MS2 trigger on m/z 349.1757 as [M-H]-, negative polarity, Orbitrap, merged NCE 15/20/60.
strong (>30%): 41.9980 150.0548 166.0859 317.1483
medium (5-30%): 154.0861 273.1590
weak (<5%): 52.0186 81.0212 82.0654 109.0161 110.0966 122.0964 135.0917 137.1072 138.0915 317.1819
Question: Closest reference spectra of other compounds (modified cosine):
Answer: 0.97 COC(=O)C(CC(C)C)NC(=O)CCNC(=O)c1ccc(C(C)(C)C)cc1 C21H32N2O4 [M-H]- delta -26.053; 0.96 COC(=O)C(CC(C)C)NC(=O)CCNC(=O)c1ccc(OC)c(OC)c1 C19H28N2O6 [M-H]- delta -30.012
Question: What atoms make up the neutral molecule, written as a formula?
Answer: C18H26N2O5
Question: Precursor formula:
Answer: C18H25N2O5-
Question: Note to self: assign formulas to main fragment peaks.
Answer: 317.1483 C17H21N2O4-; 166.0859 C9H12NO2-; 154.0861 C8H12NO2-; 150.0548 C8H8NO2-; 41.9980 CNO-
Question: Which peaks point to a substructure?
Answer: 41.9980 = cyanate
Question: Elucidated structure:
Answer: COC(=O)C(CC(C)C)NC(=O)CCNC(=O)c1cccc(OC)c1
